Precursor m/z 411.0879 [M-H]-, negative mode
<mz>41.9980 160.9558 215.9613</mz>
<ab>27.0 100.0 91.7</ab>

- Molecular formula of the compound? C19H22Cl2N2O4
- Note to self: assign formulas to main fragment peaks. 41.9980 CNO-
- Which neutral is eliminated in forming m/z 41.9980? C18H21Cl2NO3
- Structure, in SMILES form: CCOc1c(Cl)cc(C(=O)NCC(c2ccco2)N2CCOCC2)cc1Cl
- Instrument: Orbitrap ID-X
- Collision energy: 60% (normalized)
